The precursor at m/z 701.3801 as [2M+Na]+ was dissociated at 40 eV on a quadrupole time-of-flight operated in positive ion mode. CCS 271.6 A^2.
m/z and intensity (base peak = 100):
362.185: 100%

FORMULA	C20H25N3O2
